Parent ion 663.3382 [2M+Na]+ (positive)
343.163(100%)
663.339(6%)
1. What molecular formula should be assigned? C17H24N2O4
2. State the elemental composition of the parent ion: C34H48N4NaO8+
3. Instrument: Bruker timsTOF Pro 2
4. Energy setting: 20 eV
5. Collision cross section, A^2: 250.3
